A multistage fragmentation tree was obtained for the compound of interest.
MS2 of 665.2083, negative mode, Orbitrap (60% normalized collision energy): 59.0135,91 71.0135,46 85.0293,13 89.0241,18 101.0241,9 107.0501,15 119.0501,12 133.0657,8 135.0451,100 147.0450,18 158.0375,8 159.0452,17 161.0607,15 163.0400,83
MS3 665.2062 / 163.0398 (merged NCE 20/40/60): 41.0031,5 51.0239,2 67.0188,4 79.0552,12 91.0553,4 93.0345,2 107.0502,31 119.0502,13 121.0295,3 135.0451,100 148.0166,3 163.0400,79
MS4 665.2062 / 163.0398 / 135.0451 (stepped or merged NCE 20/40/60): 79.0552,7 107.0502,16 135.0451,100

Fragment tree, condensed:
C31H37O16-, minus C22H30O13 gives C9H7O3-, minus CO gives C8H7O2-
Anyone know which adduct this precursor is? [M+HCOO]-. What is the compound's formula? C30H36O14. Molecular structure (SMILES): O1C(CO)C(O)C(O)C(O)C1OC1OC=CC2(OC3OC(C)C(O)C(OC(=O)C=Cc4ccccc4)C3O)C(=O)C=C(C)C12.
